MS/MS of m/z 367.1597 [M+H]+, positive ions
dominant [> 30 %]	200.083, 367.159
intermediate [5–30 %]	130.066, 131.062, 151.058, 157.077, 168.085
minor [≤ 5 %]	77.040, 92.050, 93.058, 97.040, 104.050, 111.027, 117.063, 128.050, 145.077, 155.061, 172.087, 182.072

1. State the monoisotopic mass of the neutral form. 366.1514
2. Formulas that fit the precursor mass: C17H29ClFO3P (-0.7 ppm), C20H22N4OS (+2.7 ppm), C15H28FN2O3PS (-4.9 ppm), C16H28ClFN2O2S (-5.4 ppm); 82 CHNOPSFCl formulas within 10 ppm
3. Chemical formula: C20H22N4OS
4. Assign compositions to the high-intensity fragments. 200.083 C11H10N3O+, 172.087 C10H10N3+, 168.085 C9H14NS+, 157.077 C10H9N2+, 151.058 C9H11S+
5. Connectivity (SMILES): C1CN(C(=O)Nc2cn(-c3ccccc3)nc2C)C(CC)c2ccsc21
6. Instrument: Bruker timsTOF Pro 2
7. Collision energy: stepped 20/40/60 eV
8. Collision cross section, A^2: 197.4
